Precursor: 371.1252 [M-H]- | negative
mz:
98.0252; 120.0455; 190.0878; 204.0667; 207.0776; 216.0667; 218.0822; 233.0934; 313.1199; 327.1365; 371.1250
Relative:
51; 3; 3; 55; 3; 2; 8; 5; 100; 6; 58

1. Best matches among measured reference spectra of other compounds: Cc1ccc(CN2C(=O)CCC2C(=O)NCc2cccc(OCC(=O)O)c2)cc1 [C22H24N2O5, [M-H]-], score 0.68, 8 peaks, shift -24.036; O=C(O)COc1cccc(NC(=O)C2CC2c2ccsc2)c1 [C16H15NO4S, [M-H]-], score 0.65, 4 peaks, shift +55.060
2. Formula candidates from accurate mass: C19H20N2O6 (+0.9 ppm), C9H21ClF4N6O3 (+6.7 ppm), C16H24N2O6S (-8.1 ppm), C15H30FO3PS2 (-8.9 ppm); 111 CHNOPSFCl formulas within 10 ppm
3. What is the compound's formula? C19H20N2O6
4. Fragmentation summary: 327.1365 C18H19N2O4-; 313.1199 C17H17N2O4-; 233.0934 C12H13N2O3-; 218.0822 C12H12NO3-; 204.0667 C11H10NO3-; 190.0878 C11H12NO2-; 120.0455 C7H6NO-; 98.0252 C4H4NO2-
5. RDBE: 11
6. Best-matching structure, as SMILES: O=C(O)COc1cccc(CNC(=O)C2CC(=O)N(Cc3ccco3)C2)c1
7. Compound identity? 2-{3-[({1-[(furan-2-yl)methyl]-5-oxopyrrolidin-3-yl}formamido)methyl]phenoxy}acetic acid
8. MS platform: Bruker timsTOF Pro 2
9. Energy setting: 20/40/60 eV combined
10. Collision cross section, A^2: 185.3
